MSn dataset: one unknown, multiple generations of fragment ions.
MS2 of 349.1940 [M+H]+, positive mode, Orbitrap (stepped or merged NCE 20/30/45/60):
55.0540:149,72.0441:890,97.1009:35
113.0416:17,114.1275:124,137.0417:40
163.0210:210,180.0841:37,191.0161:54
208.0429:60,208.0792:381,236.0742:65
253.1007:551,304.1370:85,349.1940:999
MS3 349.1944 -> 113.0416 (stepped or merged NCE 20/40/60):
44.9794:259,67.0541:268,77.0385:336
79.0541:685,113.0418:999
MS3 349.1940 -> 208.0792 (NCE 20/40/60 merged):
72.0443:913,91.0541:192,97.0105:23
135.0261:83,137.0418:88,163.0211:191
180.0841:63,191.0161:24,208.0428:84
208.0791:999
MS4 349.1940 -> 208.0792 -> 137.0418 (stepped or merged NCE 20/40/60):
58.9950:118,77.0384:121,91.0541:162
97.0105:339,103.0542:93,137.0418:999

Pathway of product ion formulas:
C19H29N2O2S+ -(C8H15NO)-> C11H14NOS+ -(C3H5NO)-> C8H9S+
Question: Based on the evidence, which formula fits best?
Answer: C19H28N2O2S
Question: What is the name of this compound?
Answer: N5-CYCLOHEPTYL-N2,N2-DIMETHYL-4,5,6,7-TETRAHYDRO-1-BENZOTHIOPHENE-2,5-DICARBOXAMIDE
Question: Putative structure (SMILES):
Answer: CN(C)C(=O)c1cc2c(s1)CCC(C(=O)NC1CCCCCC1)C2
